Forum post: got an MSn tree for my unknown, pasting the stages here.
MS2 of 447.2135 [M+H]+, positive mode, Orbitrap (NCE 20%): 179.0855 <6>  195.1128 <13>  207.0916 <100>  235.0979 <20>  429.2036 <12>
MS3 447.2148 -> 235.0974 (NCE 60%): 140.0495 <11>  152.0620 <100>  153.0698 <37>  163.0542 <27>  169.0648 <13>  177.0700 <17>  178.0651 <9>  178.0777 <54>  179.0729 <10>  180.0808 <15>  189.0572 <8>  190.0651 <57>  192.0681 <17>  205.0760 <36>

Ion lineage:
C24H27N6O3+ -(C10H16N2O3)-> C14H11N4+
{"formula": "C24H26N6O3", "smiles": "CCCc1nc(C(C)(C)O)c(C(=O)O)n1Cc1ccc(-c2ccccc2-c2nn[nH]n2)cc1", "name": "Olmesartan"}
